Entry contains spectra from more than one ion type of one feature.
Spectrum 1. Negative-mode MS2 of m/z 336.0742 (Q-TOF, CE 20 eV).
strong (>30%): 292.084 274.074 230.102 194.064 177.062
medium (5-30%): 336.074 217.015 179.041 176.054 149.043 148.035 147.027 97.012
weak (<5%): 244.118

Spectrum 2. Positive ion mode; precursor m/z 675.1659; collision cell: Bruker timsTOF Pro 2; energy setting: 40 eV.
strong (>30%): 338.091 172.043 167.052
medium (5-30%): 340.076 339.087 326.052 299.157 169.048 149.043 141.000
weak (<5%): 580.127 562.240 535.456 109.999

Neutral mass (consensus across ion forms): 337.0815 from 336.0742 as [M-H]-, 337.0793 from 675.1659 as [2M+H]+
- So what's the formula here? C16H19NO3S2
- Main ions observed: from the [2M+H]+ precursor, 172.043 C7H10NO2S+, 167.052 C9H11OS+, 149.043 C9H9S+, 141.000 C6H5O2S+
- Molecular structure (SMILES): CC(c1ccc(S(C)=O)cc1)N(C)Cc1csc(C(=O)O)c1
- Compound: 4-({[1-(4-methanesulfinylphenyl)ethyl](methyl)amino}methyl)thiophene-2-carboxylic acid
